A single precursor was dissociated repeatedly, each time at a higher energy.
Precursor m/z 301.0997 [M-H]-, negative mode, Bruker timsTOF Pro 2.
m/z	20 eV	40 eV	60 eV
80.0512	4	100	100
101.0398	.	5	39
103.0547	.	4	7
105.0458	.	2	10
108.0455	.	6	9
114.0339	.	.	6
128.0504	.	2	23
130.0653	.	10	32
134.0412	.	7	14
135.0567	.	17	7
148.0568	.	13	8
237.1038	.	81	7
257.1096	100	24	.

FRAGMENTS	257.1096 C15H14FN2O-, 237.1038 C15H13N2O-, 148.0568 C9H7FN-, 135.0567 C7H7N2O-, 134.0412 C8H5FN-, 130.0653 C9H8N-, 128.0504 C9H6N-, 101.0398 C8H5-
FORMULA	C16H15FN2O3
SMILES	Cc1[nH]ccc1C(=O)N1CCc2cc(F)c(C(=O)O)cc2C1
